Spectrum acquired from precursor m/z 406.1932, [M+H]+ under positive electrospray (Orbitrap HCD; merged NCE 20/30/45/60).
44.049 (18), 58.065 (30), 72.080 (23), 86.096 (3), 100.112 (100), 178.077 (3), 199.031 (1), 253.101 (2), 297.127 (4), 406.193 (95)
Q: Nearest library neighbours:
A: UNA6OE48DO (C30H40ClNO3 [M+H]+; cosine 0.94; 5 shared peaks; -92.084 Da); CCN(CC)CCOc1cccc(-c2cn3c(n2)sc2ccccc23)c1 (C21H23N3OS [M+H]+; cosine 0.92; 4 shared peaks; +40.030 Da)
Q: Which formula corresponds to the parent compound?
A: C26H28ClNO
Q: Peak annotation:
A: 297.127 C22H17O+; 100.112 C6H14N+; 72.080 C4H10N+; 58.065 C3H8N+; 44.049 C2H6N+
Q: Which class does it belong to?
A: Phenylpropanoids and polyketides > Stilbenes
Q: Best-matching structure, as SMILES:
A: CCN(CC)CCOc1ccc(C(=C(Cl)c2ccccc2)c2ccccc2)cc1
Q: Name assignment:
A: Enclomiphene
